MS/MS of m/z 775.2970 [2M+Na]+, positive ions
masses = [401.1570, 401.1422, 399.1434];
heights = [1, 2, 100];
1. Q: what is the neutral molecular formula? C21H20N4O3
2. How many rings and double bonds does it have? 14
3. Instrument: Bruker timsTOF Pro 2
4. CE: 20 eV
5. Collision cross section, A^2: 262.5
